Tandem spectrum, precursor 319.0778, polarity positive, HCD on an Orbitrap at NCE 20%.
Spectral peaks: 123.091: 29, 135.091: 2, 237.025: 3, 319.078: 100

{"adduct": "[M+H]+", "formula": "C15H15ClN4S", "fragments": "123.091 C7H11N2+", "rdbe": "10", "smiles": "Cc1nccn1CC1CN(c2nc3ccc(Cl)cc3s2)C1", "name": "6-chloro-2-{3-[(2-methyl-1H-imidazol-1-yl)methyl]azetidin-1-yl}-1,3-benzothiazole"}
